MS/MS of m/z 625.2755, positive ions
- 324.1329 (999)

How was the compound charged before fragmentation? [2M+Na]+
Formula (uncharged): C16H19N3O3
Key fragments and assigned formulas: 324.1329 C16H19N3NaO3+
MS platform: Bruker timsTOF Pro 2
Energy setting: 20 eV
CCS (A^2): 270.2
